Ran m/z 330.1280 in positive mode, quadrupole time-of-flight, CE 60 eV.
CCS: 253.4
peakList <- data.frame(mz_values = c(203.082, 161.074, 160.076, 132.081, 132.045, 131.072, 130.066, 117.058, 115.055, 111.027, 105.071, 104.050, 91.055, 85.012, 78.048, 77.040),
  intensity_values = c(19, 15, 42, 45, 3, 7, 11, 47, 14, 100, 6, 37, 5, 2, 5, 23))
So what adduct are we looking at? [M+H]+. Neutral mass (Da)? 329.1198. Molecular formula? C17H19N3O2S. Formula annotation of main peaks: 203.082 C11H11N2O2+, 160.076 C10H10NO+, 132.081 C9H10N+, 117.058 C8H7N+, 115.055 C9H7+, 111.027 C6H7S+, 104.050 C7H6N+, 77.040 C6H5+. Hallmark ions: 77.040 = phenyl. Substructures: lactam; urea; benzene ring; thiophene. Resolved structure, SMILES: c1(CNC(=O)NC2CC(=O)N(c3ccccc3)C2)sccc1C.
